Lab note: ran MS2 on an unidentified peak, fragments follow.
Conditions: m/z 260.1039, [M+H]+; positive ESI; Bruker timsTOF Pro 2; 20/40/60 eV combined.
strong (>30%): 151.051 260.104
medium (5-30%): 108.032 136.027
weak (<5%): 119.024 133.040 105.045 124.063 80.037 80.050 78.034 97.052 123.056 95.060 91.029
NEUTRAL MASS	259.0957
PRECURSOR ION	C13H14N3O3+
FRAGMENTS	151.051 C7H7N2O2+, 136.027 C6H4N2O2+, 108.032 C5H4N2O+
FORMULA	C13H13N3O3
RDBE	9
GROUPS	amide; pyridine
NAME	5-cyclopropyl-N-(1-methyl-6-oxo-1,6-dihydropyridin-3-yl)-1,2-oxazole-3-carboxamide
SMILES	Cn1cc(NC(=O)c2cc(C3CC3)on2)ccc1=O
